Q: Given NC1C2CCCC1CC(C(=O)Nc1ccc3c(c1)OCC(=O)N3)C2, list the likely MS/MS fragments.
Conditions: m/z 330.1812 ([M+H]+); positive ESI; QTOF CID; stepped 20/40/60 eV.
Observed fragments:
data = {77.039: (7, "C6H5+"), 79.055: (11, "C6H7+"), 80.051: (2, "C5H6N+"), 81.070: (3, "C6H9+"), 91.055: (5, "C7H7+"), 93.070: (16, "C7H9+"), 107.061: (3, "C6H7N2+"), 121.102: (21, "C9H13+"), 131.086: (5, "C10H11+"), 135.056: (9, "C7H7N2O+"), 138.128: (11, "C9H16N+"), 149.097: (11, "C10H13O+"), 163.051: (18, "C8H7N2O2+"), 165.067: (15, "C8H9N2O2+"), 166.123: (3, "C10H16NO+"), 191.046: (3, "C9H7N2O3+"), 219.077: (3, "C11H11N2O3+"), 295.145: (3, "C18H19N2O2+"), 313.156: (100, "C18H21N2O3+"), 330.183: (66, "C18H24N3O3+")}
